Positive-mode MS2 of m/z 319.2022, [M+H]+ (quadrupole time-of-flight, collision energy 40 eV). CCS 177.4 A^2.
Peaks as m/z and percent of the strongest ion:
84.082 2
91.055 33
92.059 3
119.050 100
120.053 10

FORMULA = C18H26N2O3
SMILES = COC(C)CC(=O)N1CCC(NC(=O)c2ccccc2C)CC1
NAME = N-[1-(3-methoxybutanoyl)piperidin-4-yl]-2-methylbenzamide
